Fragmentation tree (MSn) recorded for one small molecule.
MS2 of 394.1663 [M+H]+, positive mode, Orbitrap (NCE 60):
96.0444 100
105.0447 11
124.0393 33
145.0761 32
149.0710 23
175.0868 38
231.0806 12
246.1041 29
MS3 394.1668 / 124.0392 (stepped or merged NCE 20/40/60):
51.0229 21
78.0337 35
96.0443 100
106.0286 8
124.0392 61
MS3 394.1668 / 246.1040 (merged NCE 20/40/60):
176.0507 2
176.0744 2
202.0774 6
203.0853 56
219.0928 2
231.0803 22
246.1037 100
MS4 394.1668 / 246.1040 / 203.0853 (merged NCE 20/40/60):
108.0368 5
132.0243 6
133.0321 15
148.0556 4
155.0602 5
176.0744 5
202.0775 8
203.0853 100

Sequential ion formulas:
C21H21FN5O2+, minus C8H8N2O gives C13H13FN3O+, minus C2H3O gives C11H10FN3+
Q: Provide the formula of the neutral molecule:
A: C21H20FN5O2
Q: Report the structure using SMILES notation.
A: COc1ccc(-c2ncnc(N3CCN(C(=O)c4ccccn4)CC3)c2F)cc1
